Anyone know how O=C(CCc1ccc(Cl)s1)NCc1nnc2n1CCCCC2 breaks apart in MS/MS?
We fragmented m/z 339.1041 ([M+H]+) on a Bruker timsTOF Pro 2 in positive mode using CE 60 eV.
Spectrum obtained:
- high (>30%): 130.972 150.103 138.103 96.056 165.114
- mid (5-30%): 96.081 122.072 134.072 83.048 108.056
